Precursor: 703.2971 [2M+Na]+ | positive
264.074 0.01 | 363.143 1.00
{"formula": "C18H20N4O3", "fragments": "363.143 C18H20N4NaO3+", "smiles": "CC(=O)NC(C)(C)c1noc(Cc2nc(-c3ccccc3)oc2C)n1", "instrument": "Bruker timsTOF Pro 2", "collision_energy": "40 eV", "ccs": "242.1"}
